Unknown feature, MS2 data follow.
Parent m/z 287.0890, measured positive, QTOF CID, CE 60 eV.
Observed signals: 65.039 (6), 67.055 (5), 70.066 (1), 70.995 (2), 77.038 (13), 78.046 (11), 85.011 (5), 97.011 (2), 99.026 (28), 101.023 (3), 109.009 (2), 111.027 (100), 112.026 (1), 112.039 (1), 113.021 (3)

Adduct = [M+H]+
Formula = C12H18N2O2S2
Smiles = Cc1ccsc1CNC(=O)NCC1(O)CCSC1
